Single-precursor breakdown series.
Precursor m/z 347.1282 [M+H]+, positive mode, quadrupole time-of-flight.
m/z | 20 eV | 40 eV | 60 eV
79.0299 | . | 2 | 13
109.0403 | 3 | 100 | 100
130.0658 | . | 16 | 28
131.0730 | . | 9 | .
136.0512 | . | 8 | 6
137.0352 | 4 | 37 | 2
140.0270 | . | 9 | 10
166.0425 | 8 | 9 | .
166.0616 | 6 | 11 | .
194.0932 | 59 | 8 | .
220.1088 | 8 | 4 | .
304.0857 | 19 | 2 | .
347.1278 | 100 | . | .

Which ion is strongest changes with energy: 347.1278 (C17H20ClN4O2+) at the low end, 109.0403 (C5H5N2O+) at the high end.
fragments: 304.0857 C15H15ClN3O2+; 194.0932 C9H12N3O2+; 166.0616 C7H8N3O2+; 137.0352 C6H5N2O2+; 130.0658 C9H8N+; 109.0403 C5H5N2O+; 79.0299 C4H3N2+
formula: C17H19ClN4O2
smiles: COc1cncc(C(=O)N2CCCN(c3ccccc3Cl)CC2)n1
